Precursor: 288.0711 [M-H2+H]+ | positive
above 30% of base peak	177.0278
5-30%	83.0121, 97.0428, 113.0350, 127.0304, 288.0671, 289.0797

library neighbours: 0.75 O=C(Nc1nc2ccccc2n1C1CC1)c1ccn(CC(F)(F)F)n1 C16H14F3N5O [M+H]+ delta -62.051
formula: C10H10F3N5O2
fragments: 177.0278 C6H4F3N2O+
smiles: O=C(NCc1c[nH]c(=O)[nH]1)c1ccn(CC(F)(F)F)n1
instrument: Bruker timsTOF Pro 2
collision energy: stepped 20/40/60 eV
ccs: 164.4
